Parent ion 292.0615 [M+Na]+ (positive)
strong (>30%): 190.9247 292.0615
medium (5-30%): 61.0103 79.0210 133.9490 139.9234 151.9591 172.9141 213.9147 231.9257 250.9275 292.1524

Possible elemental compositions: C12H15NO4S (+0.4 ppm), C12H13ClFN3O (-3.1 ppm), C9H13F2NO6 (+4.4 ppm), C13H11N5S (-4.6 ppm), C7H10F3N5O3 (-4.8 ppm); 12 CHNOPSFCl formulas within 5 ppm. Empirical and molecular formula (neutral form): C12H15NO4S. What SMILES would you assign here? O=C(O)C1CCCCN1S(=O)(=O)c1ccccc1. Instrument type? Orbitrap ID-X. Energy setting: NCE 20/30/60 merged.
